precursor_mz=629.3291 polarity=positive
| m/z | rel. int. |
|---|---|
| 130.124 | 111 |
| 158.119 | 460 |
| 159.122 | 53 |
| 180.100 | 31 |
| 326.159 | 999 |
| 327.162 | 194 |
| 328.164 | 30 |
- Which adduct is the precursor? [2M+Na]+
- Write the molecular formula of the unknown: C15H21N5O2
- Precursor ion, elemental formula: C30H42N10NaO4+
- Fragment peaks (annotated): 326.159 C15H21N5NaO2+; 180.100 C8H15NNaO2+; 158.119 C8H16NO2+; 130.124 C7H16NO+
- Which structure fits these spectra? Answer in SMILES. n1nnn(-c2ccccc2)c1CN(C)C(C)(C)C(=O)OCC
- Which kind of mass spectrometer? Bruker timsTOF Pro 2
- CE: 40 eV
- CCS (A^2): 249.4
